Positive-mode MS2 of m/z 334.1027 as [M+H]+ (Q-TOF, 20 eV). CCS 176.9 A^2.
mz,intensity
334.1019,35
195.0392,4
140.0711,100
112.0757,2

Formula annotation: C16H16FN3O2S. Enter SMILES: CN1CCC(C(=O)Nc2ncc(-c3cccc(F)c3)s2)CC1=O.
